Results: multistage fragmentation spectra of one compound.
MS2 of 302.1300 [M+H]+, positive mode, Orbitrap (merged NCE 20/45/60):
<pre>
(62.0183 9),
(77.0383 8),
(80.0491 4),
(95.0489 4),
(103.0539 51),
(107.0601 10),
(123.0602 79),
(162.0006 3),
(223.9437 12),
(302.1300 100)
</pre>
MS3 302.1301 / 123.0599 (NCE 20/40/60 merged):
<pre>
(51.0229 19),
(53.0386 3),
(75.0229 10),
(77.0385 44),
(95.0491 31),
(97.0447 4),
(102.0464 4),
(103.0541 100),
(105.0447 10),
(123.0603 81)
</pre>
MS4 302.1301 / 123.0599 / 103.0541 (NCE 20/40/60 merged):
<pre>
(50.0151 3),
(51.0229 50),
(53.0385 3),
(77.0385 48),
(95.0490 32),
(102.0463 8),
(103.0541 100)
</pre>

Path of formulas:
C16H17FN3O2+, minus C8H9N3O2 gives C8H8F+, minus FH gives C8H7+
Proposed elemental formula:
C16H16FN3O2
Best-matching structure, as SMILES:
O=C(NCCc1ccc(F)cc1)c1cc2c(nn1)CCOC2
What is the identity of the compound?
N-[2-(4-fluorophenyl)ethyl]-5H,7H,8H-pyrano[4,3-c]pyridazine-3-carboxamide
